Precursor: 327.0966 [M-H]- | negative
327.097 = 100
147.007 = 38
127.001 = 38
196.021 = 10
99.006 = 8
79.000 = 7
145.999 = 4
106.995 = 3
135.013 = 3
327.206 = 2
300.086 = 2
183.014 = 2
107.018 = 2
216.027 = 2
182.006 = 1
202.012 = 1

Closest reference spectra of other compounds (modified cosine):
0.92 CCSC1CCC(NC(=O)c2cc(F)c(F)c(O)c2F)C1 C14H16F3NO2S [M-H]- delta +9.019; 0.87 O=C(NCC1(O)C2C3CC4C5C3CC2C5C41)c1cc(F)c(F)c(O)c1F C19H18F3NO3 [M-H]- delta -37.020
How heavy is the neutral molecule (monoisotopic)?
328.1035
Candidate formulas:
C10H21FN4O3S2 (-0.1 ppm), C15H15F3N2O3 (+1.2 ppm), C21H16N2S (+1.4 ppm), C14H20ClF3O3 (-4.4 ppm), C15H21ClN2O2S (+8.1 ppm); 71 CHNOPSFCl formulas within 10 ppm
Formula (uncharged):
C15H15F3N2O3
What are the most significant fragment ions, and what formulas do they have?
196.021 C9H4F2NO2-, 147.007 C6H2F3O-, 145.999 C6HF3O-, 127.001 C6HF2O-
Can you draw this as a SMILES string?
Cc1noc(C)c1CCCNC(=O)c1cc(F)c(F)c(O)c1F
Library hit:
N-[3-(3,5-dimethyl-1,2-oxazol-4-yl)propyl]-2,4,5-trifluoro-3-hydroxybenzamide
Which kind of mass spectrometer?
Bruker timsTOF Pro 2
Energy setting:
20/40/60 eV combined
CCS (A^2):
176.9
